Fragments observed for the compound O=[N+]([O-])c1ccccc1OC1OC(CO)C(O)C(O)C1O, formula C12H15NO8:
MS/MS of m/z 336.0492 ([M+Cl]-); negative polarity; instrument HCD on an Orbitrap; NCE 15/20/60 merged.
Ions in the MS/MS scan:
+++ >30%: [138.0193 [C6H4NO3-]]
++ 5-30%: [108.0213]
+ <5%: [45.9930 [NO2-]]
